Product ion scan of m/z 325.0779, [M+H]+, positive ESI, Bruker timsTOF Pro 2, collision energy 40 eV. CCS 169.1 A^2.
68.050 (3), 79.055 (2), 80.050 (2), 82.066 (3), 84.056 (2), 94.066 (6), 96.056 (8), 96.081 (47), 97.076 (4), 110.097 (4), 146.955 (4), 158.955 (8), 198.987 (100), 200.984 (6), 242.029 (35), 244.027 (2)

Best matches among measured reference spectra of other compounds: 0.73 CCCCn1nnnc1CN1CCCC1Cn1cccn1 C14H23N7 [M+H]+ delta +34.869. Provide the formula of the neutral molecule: C12H17BrN6. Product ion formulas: 242.029 C9H13BrN3+, 198.987 C7H8BrN2+, 158.955 C4H4BrN2+, 146.955 C3H4BrN2+, 96.081 C6H10N+, 96.056 C4H6N3+, 94.066 C6H8N+. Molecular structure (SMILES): Cn1nncc1CN1CCC(n2cc(Br)cn2)CC1.
